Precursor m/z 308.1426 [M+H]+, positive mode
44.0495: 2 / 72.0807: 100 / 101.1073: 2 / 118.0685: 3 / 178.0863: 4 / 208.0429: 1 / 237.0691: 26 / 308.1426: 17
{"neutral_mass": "307.1354", "candidate_formulas": "C15H21N3O2S (-0.4 ppm), C10H22ClN7S (+2.4 ppm), C10H21F4N3OS (+3.8 ppm), C8H18FN9OS (+4.6 ppm); 15 CHNOPSFCl formulas within 5 ppm", "formula": "C15H21N3O2S", "fragments": "237.0691 C11H13N2O2S+, 178.0863 C10H12NO2+, 72.0807 C4H10N+", "rdbe": "7", "smiles": "CCCN1CNC(=S)N(c2ccc(C(=O)OCC)cc2)C1", "instrument": "Orbitrap ID-X", "collision_energy": "NCE 15"}
